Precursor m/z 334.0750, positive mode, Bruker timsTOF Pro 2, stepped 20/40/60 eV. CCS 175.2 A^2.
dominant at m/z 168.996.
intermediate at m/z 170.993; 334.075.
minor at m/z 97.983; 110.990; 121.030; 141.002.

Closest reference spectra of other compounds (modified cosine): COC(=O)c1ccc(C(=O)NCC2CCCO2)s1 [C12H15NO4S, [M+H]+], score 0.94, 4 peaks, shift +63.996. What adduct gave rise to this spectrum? [M+H]+. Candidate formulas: C7H15ClF2N7O2P (-1.3 ppm), C16H15NO5S (+1.9 ppm), C11H10F3N5O4 (-2.3 ppm), C11H13ClF5N3O (+3.0 ppm), C9H18ClFN3O5P (+6.2 ppm); 82 CHNOPSFCl formulas within 10 ppm. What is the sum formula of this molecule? C16H15NO5S. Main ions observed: 168.996 C7H5O3S+; 141.002 C6H5O2S+; 97.983 C4H2OS+. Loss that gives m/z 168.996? C9H11NO2. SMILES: COC(=O)c1ccc(C(=O)NCC2COc3ccccc3O2)s1.
